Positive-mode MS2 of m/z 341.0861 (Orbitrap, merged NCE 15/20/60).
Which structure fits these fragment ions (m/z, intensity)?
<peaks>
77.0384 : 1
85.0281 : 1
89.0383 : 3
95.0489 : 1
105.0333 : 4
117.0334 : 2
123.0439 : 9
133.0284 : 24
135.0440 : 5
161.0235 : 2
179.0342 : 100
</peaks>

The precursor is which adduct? [M+H]+. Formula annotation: C15H16O9. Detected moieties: phenol, alcohol, glycoside, benzene ring. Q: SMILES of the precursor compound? O=c1ccc2ccc(O)c(OC3OC(CO)C(O)C(O)C3O)c2o1. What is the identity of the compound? Daphnetin-8-glucoside. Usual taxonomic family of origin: Thymelaeaceae.
